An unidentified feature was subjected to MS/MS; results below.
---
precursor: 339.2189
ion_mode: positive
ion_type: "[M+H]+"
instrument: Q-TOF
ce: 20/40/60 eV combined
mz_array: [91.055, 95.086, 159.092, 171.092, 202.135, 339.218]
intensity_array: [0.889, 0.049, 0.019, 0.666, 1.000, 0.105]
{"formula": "C20H26N4O", "name": "1-[(1-benzyl-1H-imidazol-2-yl)methyl]-3-(dicyclopropylmethyl)-1-methylurea", "smiles": "CN(Cc1nccn1Cc1ccccc1)C(=O)NC(C1CC1)C1CC1"}
